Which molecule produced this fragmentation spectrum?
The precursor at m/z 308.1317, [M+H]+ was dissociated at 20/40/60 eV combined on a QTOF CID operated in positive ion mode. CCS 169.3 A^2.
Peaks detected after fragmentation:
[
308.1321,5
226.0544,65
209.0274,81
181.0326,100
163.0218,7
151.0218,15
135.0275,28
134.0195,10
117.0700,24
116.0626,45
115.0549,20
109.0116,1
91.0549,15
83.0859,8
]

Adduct [M+H]+ -> M = 308.1317 - 1.0073 = 307.1244 Da
Candidates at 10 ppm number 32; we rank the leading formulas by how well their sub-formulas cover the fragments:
C16H21NO3S +0.7 ppm, 100%
C10H22N5O2PS +4.0 ppm, 94%
C9H18FN7O2S +5.7 ppm, 94%
C14H15F2N5O -0.1 ppm, 87%
C17H14FN5 +3.6 ppm, 85%
Most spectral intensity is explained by C16H21NO3S; it sits at +0.7 ppm with RDBE 7.
Peak-by-peak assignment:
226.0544 C10H12NO3S+, loss of C6H10
209.0274 C10H9O3S+, loss of C6H13N
181.0326 C9H9O2S+, loss of C7H13NO
135.0275 C8H7S+, loss of C8H15NO3
116.0626 C9H8+, loss of C7H14NO3S
Likely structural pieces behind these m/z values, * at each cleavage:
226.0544 *NC(=O)C1CCS(=O)(=O)c2ccccc21
209.0274 *C(=O)C1CCS(=O)(=O)c2ccccc21
181.0326 *C1CCS(=O)(=O)c2ccccc21
So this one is N-(1-methylcyclopentyl)-1,1-dioxo-3,4-dihydro-2H-1lambda6-benzothiopyran-4-carboxamide, C16H21NO3S, with SMILES c1ccc2c(c1)C(C(=O)NC1(C)CCCC1)CCS2(=O)=O.
Be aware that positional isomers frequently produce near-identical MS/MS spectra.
